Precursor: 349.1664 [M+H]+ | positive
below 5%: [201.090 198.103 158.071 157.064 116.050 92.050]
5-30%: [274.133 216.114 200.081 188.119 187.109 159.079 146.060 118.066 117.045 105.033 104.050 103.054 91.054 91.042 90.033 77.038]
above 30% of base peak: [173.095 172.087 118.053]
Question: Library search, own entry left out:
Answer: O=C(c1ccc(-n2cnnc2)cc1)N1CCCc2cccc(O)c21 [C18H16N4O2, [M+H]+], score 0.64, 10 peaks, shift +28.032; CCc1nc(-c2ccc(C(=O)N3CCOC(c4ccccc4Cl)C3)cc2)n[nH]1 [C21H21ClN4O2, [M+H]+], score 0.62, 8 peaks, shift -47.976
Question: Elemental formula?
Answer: C20H20N4O2
Question: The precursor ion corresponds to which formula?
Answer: C20H21N4O2+
Question: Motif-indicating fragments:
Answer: 105.033 = benzoyl; 77.038 = phenyl
Question: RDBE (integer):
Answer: 13
Question: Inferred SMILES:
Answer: CCc1nc(-c2ccc(C(=O)NC3(c4ccccc4)COC3)cc2)n[nH]1
Question: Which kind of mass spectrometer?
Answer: Bruker timsTOF Pro 2
Question: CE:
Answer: 60 eV
Question: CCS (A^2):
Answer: 201.4
